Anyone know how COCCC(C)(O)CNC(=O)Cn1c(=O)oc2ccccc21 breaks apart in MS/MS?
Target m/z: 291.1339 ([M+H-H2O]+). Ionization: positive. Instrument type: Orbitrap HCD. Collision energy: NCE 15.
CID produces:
mz,intensity,formula
67.054,49,C5H7+
84.081,492,C5H10N+
148.039,528,C8H6NO2+
176.034,360,C9H6NO3+
259.108,999,C14H15N2O3+
291.134,287,C15H19N2O4+
